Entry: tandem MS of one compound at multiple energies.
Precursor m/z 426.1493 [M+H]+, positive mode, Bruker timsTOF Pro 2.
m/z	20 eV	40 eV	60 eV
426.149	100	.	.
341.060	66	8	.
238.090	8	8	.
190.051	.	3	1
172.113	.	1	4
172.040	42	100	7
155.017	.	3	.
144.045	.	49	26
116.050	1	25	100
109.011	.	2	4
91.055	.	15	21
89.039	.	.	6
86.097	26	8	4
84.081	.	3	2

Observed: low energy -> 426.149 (C22H24N3O4S+) base peak; high energy -> 116.050 (C8H6N+) base peak.
Fragments	341.060 C17H13N2O4S+; 172.040 C10H6NO2+; 144.045 C9H6NO+; 116.050 C8H6N+; 91.055 C7H7+; 86.097 C5H12N+
Formula	C22H23N3O4S
Name	2-hydroxy-N-{[2-(piperidine-1-sulfonyl)phenyl]methyl}quinoline-4-carboxamide
Smiles	O=C(NCc1ccccc1S(=O)(=O)N1CCCCC1)c1cc(O)nc2ccccc12
